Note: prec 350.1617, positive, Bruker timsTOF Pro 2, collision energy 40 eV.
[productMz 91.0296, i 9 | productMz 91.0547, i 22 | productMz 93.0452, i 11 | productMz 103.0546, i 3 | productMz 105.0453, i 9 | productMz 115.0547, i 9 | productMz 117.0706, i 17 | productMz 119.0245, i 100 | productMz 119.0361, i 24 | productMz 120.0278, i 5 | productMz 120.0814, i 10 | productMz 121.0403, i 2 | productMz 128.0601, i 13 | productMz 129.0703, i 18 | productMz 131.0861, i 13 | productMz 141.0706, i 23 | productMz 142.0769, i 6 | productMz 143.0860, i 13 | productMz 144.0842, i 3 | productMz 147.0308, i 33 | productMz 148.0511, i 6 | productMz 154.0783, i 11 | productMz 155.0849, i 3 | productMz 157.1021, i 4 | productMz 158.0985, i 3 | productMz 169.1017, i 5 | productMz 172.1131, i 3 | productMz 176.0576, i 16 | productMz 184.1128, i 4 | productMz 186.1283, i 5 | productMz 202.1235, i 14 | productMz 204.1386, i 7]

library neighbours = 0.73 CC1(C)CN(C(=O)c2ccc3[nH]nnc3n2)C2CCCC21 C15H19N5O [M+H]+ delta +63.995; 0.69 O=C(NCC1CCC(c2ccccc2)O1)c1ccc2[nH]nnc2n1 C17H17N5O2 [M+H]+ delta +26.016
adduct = [M+H]+
candidate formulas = C19H19N5O2 (+1.6 ppm), C14H20ClN9 (+4.0 ppm), C9H25FN5O6P (+5.1 ppm); 55 CHNOPSFCl formulas within 10 ppm
formula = C19H19N5O2
precursor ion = C19H20N5O2+
fragments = 202.1235 C13H16NO+; 176.0576 C7H6N5O+; 147.0308 C6H3N4O+; 141.0706 C11H9+; 129.0703 C10H9+; 119.0361 C5H3N4+; 117.0706 C9H9+; 91.0547 C7H7+
rdbe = 13
smiles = O=C(c1ccc2[nH]nnc2n1)N1CC(c2ccccc2)C2COCCC21
